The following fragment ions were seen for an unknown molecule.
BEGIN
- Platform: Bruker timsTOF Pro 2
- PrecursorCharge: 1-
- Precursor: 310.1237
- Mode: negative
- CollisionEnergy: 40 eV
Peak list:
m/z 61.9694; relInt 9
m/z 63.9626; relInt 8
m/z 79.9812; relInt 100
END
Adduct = [M-H]-
Neutral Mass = 311.1304
Precursor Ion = C14H20N3O3S-
Formula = C14H21N3O3S
Groups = amide; sulfonamide; benzene ring; piperidine
Smiles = CC1CCCCN1C(=O)c1ccc(CNS(N)(=O)=O)cc1
